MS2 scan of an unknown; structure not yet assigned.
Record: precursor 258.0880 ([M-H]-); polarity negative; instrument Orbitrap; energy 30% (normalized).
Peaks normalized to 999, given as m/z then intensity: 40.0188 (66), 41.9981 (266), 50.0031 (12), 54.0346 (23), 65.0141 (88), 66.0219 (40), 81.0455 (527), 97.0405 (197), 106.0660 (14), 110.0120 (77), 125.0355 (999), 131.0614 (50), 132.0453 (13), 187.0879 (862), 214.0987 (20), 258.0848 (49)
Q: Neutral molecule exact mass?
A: 259.0957
Q: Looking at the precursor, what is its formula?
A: C13H12N3O3-
Q: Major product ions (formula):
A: 125.0355 C5H5N2O2-; 97.0405 C4H5N2O-; 81.0455 C4H5N2-; 65.0141 C3HN2-; 41.9981 CNO-
Q: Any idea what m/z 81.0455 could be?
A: C4H5N2-
Q: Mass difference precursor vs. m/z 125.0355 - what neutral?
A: C8H7NO
Q: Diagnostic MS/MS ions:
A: 41.9981 = cyanate
Q: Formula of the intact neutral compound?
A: C13H13N3O3
Q: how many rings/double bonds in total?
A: 9
Q: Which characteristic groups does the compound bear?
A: carboxylic acid; amide; benzene ring; pyrazole
Q: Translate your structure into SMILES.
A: Cc1ccc(NC(=O)c2cc(C(=O)O)nn2C)cc1
